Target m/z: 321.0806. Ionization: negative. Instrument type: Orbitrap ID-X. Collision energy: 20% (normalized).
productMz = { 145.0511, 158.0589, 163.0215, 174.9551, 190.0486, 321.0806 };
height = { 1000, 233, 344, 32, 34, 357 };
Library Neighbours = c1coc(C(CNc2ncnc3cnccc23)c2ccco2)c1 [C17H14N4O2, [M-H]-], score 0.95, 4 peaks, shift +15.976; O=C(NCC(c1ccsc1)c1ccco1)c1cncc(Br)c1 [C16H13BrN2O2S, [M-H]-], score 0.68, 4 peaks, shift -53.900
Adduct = [M-H]-
Formula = C17H14N4OS
Smiles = c1coc(C(CNc2ncnc3ncccc23)c2ccsc2)c1
